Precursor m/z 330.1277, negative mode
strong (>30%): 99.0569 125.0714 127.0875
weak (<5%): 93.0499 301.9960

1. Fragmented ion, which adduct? [M-H]-
2. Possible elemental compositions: C17H21N3O2S (-1.4 ppm), C9H22FN5O5S (+7.3 ppm), C10H15F2N9O2 (+10.0 ppm); 54 CHNOPSFCl formulas within 10 ppm
3. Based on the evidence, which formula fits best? C17H21N3O2S
4. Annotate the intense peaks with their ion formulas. 127.0875 C6H11N2O-, 125.0714 C6H9N2O-, 99.0569 C4H7N2O-
5. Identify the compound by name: N1-[2-(1-benzothiophen-3-yl)ethyl]-N2-methylpyrrolidine-1,2-dicarboxamide
6. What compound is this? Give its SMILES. c1sc2ccccc2c1CCNC(=O)N1CCCC1C(=O)NC
7. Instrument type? Bruker timsTOF Pro 2
8. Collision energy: 60 eV
9. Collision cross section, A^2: 183.2
